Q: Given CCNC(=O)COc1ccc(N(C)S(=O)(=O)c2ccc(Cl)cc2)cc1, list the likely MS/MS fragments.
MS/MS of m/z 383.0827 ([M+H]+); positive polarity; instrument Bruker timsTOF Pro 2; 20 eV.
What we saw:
peak 86.0602 28 C4H8NO+
peak 122.0604 17 C7H8NO+
peak 207.1133 100 C11H15N2O2+
peak 296.0143 5 C13H11ClNO3S+
peak 297.0214 8
peak 383.0832 27 C17H20ClN2O4S+
